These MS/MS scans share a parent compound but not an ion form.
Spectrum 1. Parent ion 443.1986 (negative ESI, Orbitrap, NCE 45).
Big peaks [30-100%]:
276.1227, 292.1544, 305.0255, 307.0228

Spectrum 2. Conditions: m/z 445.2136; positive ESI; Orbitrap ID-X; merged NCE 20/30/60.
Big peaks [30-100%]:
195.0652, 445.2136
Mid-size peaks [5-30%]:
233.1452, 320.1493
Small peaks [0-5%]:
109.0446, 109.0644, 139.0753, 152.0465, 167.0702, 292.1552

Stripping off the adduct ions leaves 444.2059 from 443.1986 as [M-H]-, 444.2063 from 445.2136 as [M+H]+.
State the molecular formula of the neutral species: C24H29FN2O5. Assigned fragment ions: from the [M-H]- precursor, 292.1544 C16H22NO4-. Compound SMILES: COc1cc(C(=O)N2CCCC(C)(C(=O)NCc3ccc(F)cc3)C2)cc(OC)c1OC.
